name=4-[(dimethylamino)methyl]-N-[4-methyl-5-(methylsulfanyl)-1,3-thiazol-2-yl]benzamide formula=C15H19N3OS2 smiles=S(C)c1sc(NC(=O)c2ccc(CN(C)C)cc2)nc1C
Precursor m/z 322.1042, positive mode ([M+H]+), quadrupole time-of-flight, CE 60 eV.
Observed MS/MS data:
**Tall (30-100%)** 89.0388 [C7H5+], 90.0466 [C7H6+], 148.0221
**Medium (5-30%)** 77.0387 [C6H5+], 105.0340 [C7H5O+], 118.0416, 233.0209 [C11H9N2S2+], 234.0286 [C11H10N2S2+]
CCS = 187.8
